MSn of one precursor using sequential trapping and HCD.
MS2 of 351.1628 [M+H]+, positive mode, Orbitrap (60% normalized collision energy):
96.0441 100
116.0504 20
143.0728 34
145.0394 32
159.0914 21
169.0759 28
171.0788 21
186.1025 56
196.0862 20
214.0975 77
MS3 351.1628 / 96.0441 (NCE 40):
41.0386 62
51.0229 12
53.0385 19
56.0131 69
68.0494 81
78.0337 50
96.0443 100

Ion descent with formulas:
C17H21F2N4O2+, minus C12H15F2N3O gives C5H6NO+
1. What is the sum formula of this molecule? C17H20F2N4O2
2. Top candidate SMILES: c1ccc(-n2ncc(C(=O)N3CCC(OC(F)F)C3)c2C(C)C)nc1
